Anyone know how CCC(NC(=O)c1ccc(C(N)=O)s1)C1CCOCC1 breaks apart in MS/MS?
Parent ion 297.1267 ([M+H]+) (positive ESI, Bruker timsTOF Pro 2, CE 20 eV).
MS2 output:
<5%: 83.086
5-30%: 109.102 127.113 211.054
>30%: 153.997 171.023 297.127
